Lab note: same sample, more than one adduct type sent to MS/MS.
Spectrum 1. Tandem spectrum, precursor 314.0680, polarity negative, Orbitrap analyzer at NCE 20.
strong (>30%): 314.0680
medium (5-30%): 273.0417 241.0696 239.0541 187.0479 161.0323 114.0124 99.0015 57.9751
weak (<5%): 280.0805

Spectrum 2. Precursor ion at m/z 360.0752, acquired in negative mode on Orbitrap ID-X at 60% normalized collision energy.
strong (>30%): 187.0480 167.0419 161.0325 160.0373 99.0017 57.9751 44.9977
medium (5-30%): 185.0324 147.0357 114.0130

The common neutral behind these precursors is 315.0753 from 314.0680 as [M-H]-, 315.0770 from 360.0752 as [M+HCOO]-.
Question: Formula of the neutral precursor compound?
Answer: C12H12F3N5S
Question: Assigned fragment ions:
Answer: from the [M-H]- precursor, 187.0479 C8H6F3N2-; 161.0323 C6H4F3N2-; 114.0124 C3H4N3S-; 99.0015 C3H3N2S-
Question: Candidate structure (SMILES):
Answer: Cc1nnc(N2CC(Nc3ccc(C(F)(F)F)cn3)C2)s1
Question: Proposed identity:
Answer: N-[1-(5-Methyl-1,3,4-thiadiazol-2-yl)azetidin-3-yl]-5-(trifluoromethyl)pyridin-2-amine
